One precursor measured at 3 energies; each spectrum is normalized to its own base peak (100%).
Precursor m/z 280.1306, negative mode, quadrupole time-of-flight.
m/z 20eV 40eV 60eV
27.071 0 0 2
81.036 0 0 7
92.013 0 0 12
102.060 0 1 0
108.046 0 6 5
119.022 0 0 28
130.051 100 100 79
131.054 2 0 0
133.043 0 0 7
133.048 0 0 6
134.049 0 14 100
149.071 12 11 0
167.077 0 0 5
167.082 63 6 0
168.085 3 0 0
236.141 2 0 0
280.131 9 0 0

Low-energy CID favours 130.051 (C5H8NO3-), whereas high-energy CID favours 134.049 (C7H6N2O-).
{"adduct": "[M-H]-", "formula": "C13H19N3O4", "smiles": "O=C(Cc1c(C)nn(C)c1C)N1CCOCC1C(=O)O", "name": "4-[2-(1,3,5-trimethyl-1H-pyrazol-4-yl)acetyl]morpholine-3-carboxylic acid"}
